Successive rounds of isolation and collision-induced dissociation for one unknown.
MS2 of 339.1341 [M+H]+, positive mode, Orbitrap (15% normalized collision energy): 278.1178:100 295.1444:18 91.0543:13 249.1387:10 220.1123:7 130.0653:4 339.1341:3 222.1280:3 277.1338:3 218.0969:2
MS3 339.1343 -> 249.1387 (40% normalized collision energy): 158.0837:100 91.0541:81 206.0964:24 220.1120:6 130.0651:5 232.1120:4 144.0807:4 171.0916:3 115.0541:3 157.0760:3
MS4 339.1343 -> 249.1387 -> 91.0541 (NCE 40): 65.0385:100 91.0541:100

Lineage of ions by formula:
C19H19N2O4+ -(C2H2O4)-> C17H17N2+ -(C10H10N2)-> C7H7+
Q: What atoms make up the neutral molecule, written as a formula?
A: C19H18N2O4
Q: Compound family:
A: Indolyl carboxylic acids and derivatives
Q: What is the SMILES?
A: O=C(NC(Cc1c[nH]c2ccccc12)C(=O)O)OCc1ccccc1
Q: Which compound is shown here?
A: (2S)-3-indol-3-yl-2-[(phenylmethoxy)carbonylamino]propanoic acid
